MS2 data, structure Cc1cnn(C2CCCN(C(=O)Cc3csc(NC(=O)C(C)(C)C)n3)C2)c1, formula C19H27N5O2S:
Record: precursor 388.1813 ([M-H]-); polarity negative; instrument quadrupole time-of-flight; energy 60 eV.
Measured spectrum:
```
x=81.0466 intensity=0.08 annotation=C4H5N2-
x=82.9837 intensity=0.02 annotation=C3HNS-
x=108.9868 intensity=0.02 annotation=C4HN2S-
x=125.0719 intensity=1.00
x=137.9892 intensity=0.22
x=223.0553 intensity=0.05
```
CCS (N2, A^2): 193.0
